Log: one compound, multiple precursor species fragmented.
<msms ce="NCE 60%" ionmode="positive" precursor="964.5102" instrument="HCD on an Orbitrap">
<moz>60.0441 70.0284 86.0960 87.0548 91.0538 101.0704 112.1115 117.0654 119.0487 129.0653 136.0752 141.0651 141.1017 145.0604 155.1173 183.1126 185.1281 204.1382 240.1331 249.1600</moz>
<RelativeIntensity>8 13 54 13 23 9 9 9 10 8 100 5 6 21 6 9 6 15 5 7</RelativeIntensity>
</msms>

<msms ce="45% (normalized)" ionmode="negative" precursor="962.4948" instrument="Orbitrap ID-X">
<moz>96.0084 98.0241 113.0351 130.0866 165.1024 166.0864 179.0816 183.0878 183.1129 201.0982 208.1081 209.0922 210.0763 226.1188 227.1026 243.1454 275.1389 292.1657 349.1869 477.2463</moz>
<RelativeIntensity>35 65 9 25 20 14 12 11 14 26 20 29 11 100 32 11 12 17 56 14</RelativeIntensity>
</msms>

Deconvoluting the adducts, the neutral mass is 963.5029 from 964.5102 as [M+H]+; 963.5021 from 962.4948 as [M-H]-.
Q: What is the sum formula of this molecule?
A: C43H69N11O14
Q: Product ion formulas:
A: from the [M-H]- precursor, 477.2463 C22H33N6O6-; 292.1657 C15H22N3O3-; 227.1026 C10H15N2O4-; 226.1188 C10H16N3O3-; 209.0922 C10H13N2O3-
Q: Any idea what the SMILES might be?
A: CC(C)CC(NC(=O)C(CC(N)=O)NC(=O)C(CC(C)C)NC(=O)C(CC(N)=O)NC(=O)C(C)NC(=O)CNC(=O)C(CO)NC(=O)C(CC(C)C)NC(=O)C(N)Cc1ccc(O)cc1)C(=O)O
Q: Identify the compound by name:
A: Carcinoembryonic Antigen CEA
